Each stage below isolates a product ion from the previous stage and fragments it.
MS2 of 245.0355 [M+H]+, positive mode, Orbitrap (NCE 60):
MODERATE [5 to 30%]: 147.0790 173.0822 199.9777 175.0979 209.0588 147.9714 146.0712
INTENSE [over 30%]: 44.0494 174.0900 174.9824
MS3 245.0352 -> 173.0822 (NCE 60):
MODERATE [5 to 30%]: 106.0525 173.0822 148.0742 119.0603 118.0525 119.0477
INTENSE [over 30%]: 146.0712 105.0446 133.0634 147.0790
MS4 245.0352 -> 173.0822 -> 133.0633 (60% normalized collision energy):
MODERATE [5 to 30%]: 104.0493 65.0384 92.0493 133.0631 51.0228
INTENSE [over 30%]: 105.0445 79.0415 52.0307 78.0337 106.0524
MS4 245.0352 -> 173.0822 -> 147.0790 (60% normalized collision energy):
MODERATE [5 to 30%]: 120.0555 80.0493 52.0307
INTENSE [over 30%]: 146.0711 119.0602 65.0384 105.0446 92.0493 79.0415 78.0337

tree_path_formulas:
C9H11Cl2N4+ -(Cl2H2)-> C9H9N4+ -(C2H2N)-> C7H7N3+
C9H11Cl2N4+ -(Cl2H2)-> C9H9N4+ -(CN)-> C8H9N3+
Q: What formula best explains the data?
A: C9H10Cl2N4
Q: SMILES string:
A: Nc1cc(Cl)c(NC2=NCCN2)c(Cl)c1
Q: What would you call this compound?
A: apraclonidine
